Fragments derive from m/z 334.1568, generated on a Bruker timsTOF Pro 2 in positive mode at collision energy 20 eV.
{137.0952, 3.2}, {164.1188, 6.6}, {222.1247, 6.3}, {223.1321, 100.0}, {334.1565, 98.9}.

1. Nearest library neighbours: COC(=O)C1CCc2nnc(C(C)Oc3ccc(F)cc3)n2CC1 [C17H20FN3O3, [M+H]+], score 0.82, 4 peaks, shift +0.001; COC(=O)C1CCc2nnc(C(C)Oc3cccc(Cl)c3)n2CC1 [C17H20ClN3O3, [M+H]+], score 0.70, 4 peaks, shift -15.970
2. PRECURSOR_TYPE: [M+H]+
3. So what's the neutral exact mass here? 333.1489
4. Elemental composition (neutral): C17H20FN3O3
5. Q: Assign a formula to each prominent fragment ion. 164.1188 C9H14N3+
6. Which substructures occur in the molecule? ester; methoxy; benzene ring; aryl fluoride
7. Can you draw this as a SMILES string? COC(=O)C1CCc2nnc(C(C)Oc3ccccc3F)n2CC1
